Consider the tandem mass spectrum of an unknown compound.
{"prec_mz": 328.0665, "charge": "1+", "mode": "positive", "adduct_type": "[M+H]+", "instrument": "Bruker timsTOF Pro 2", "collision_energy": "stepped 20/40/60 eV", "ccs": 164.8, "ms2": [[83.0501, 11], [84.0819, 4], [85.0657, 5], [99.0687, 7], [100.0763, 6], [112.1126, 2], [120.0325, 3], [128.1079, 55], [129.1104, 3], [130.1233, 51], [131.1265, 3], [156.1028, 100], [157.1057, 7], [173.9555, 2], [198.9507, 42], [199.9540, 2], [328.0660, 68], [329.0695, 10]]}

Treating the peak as [M+H]+ leaves a neutral of 328.0665 - 1.0073 = 327.0592 Da.
The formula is C13H18BrN3O2 (+3.0 ppm, RDBE 6).
Main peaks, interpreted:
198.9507 C6H4BrN2O+, loss of C7H15NO
156.1028 C8H14NO2+, loss of C5H5BrN2
130.1233 C7H16NO+, loss of C6H3BrN2O
128.1079 C7H14NO+, loss of C6H5BrN2O
83.0501 C5H7O+, loss of C8H12BrN3O
Fragment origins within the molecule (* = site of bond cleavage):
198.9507 *C(=O)Nc1ccncc1Br
156.1028 *C(=O)N(CC)CC1CCCO1
130.1233 *N(CC)CC1CCCO1
128.1079 *N(CC)CC1CCCO1
Correct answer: CCN(CC1CCCO1)C(=O)Nc1ccncc1Br with formula C13H18BrN3O2
